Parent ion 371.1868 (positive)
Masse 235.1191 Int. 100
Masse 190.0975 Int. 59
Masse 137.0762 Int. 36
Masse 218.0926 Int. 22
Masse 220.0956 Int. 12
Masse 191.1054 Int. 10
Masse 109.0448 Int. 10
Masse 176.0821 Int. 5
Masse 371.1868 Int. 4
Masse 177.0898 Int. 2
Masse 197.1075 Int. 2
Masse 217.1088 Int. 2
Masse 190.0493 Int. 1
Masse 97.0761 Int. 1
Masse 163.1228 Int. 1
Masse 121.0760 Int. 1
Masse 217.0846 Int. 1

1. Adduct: [M+H]+
2. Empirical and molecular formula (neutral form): C20H23FN4O2
3. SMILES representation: Cc1nc2c(c(C)c1CC(=O)NC(C)(C)c1ccc(F)cc1)c(=O)[nH]n2C
4. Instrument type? Orbitrap ID-X
5. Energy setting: 45% (normalized)
